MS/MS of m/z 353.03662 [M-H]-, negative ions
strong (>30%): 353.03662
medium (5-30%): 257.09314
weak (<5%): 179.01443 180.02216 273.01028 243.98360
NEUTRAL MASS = 354.0441
CANDIDATE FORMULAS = C15H15ClN2O4S (-0.6 ppm), C22H11O3P (-1.9 ppm), C10H18ClF2O7P (-2.2 ppm); 76 CHNOPSFCl formulas within 5 ppm
FORMULA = C15H15ClN2O4S
GROUPS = lactam; sulfonamide; benzene ring; furan; aryl chloride
SMILES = CN(Cc1ccco1)S(=O)(=O)c1cc2c(cc1Cl)CCC(=O)N2
NAME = 6-chloro-N-[(furan-2-yl)methyl]-N-methyl-2-oxo-1,2,3,4-tetrahydroquinoline-7-sulfonamide
INSTRUMENT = Orbitrap ID-X
COLLISION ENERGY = 20% (normalized)
